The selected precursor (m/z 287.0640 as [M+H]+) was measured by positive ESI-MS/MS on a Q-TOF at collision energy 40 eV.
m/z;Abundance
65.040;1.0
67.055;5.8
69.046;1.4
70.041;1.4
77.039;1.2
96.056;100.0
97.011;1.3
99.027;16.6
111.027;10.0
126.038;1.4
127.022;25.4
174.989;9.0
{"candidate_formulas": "C8H19N2O3PS2 (-2.6 ppm), C10H14N4O2S2 (+3.2 ppm), C9H11ClN6O3 (-4.9 ppm), C8H16FN2O4PS (+5.2 ppm), C13H16FO2PS (-8.9 ppm); 47 CHNOPSFCl formulas within 10 ppm", "formula": "C10H14N4O2S2", "fragments": "174.989 C6H7O2S2+; 111.027 C6H7S+; 99.027 C5H7S+; 96.056 C4H6N3+", "smiles": "Cc1cc(S(=O)(=O)NC(C)c2nc[nH]n2)sc1C"}
